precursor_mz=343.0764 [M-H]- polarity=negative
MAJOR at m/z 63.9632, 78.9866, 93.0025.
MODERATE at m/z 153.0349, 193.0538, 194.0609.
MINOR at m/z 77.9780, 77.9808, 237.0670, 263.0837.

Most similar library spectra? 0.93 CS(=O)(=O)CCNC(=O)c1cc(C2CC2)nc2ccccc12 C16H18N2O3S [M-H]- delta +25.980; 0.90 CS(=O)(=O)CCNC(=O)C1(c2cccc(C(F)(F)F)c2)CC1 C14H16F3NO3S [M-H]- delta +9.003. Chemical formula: C17H16N2O4S. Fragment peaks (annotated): 93.0025 C2H5O2S-; 78.9866 CH3O2S-; 63.9632 O2S-. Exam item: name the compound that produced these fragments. N-(2-methanesulfonylethyl)-3-phenyl-2,1-benzoxazole-5-carboxamide. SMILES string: CS(=O)(=O)CCNC(=O)c1ccc2noc(-c3ccccc3)c2c1. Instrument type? Bruker timsTOF Pro 2. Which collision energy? 40 eV. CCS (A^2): 184.7.
